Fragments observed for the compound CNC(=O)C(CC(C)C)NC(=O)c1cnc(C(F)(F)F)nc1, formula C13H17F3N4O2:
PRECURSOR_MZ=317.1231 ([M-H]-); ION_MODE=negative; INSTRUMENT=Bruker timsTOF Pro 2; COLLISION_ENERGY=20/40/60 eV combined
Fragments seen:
112.027	27 (C4H4N2O2-)
147.018	28 (C5H2F3N2-)
169.098	100 (C8H13N2O2-)
300.096	2 (C13H13F3N3O2-)
317.124	50 (C13H16F3N4O2-)
CCS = 180.7
